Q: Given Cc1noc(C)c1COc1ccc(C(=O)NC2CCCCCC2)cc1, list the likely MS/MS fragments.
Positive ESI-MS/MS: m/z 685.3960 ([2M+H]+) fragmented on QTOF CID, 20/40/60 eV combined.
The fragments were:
>30%	343.2024,234.1495
5-30%	138.0561
<5%	121.0290
